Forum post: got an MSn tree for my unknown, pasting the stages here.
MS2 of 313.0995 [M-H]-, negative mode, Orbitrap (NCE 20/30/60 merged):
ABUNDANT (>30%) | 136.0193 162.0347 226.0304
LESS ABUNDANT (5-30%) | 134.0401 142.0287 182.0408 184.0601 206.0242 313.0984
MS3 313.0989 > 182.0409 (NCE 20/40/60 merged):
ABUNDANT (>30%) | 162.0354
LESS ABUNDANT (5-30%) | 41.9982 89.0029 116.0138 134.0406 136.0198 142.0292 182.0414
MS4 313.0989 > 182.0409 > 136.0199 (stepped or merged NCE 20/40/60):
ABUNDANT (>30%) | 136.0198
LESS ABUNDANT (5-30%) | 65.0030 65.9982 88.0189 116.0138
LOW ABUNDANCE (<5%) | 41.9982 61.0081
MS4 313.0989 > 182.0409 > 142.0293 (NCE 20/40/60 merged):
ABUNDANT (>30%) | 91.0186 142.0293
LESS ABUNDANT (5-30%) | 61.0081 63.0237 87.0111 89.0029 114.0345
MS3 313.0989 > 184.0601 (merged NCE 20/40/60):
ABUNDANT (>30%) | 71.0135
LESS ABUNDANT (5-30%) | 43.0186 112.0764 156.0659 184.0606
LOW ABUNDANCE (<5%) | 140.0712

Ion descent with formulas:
C14H15F2N2O4- -(C6H5F2N)-> C8H10NO4-
- Deduce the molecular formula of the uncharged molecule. C14H16F2N2O4
- Annotated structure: C(=O)(O)C(CC(=O)Nc1ccc(F)cc1F)N1CCOCC1
